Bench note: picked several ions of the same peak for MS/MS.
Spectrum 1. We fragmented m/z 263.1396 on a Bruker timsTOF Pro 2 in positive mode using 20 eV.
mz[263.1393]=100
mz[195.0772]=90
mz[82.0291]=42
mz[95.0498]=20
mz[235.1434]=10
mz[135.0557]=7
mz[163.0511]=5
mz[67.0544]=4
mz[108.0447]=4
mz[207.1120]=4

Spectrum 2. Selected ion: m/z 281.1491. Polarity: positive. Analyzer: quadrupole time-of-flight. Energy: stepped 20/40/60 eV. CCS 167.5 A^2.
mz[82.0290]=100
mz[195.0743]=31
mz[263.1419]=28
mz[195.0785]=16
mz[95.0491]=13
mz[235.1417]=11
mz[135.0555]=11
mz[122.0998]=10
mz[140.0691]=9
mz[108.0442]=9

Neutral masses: 280.1429 from 263.1396 as [M+H-H2O]+, 280.1418 from 281.1491 as [M+H]+.
Best-fit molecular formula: C14H20N2O4. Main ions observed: from the [M+H-H2O]+ precursor, 235.1434 C13H19N2O2+; 195.0772 C9H11N2O3+; 135.0557 C7H7N2O+; 95.0498 C6H7O+; 82.0291 C4H4NO+. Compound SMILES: COCc1cc(C2CN(C(=O)C(C)(O)C3CC3)C2)no1.
